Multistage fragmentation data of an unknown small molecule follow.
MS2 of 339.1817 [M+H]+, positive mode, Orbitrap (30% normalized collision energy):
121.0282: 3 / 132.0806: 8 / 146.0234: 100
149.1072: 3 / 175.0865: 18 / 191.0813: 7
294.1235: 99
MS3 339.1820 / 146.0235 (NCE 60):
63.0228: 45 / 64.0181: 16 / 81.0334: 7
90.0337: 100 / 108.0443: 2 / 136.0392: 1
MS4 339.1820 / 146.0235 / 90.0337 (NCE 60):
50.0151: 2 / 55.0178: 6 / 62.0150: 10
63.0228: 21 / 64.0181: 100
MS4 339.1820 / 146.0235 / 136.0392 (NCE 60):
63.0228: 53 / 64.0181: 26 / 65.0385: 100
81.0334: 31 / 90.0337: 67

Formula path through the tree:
C19H23N4O2+, minus C11H19N3 gives C8H4NO2+, minus C2O2 gives C6H4N+
1. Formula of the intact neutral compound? C19H22N4O2
2. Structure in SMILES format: CCNC(=O)c1ccc(NC(=O)N2CCCC2c2cccnc2)cc1
